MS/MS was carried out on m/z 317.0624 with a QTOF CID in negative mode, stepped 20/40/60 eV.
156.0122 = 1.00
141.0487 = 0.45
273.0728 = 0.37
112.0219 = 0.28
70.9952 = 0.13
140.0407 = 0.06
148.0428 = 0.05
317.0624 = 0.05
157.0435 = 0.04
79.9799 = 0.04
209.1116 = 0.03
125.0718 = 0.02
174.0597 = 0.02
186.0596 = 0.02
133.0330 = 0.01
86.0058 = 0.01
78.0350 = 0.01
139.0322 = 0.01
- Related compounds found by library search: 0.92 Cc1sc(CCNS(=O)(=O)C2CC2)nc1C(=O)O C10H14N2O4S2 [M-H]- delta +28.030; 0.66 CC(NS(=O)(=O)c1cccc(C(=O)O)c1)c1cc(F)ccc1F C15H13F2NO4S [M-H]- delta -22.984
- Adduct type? [M-H]-
- Monoisotopic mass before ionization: 318.0708
- State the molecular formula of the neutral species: C12H18N2O4S2
- RDBE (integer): 5
- Putative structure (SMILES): Cc1sc(CCNS(=O)(=O)CCC2CC2)nc1C(=O)O
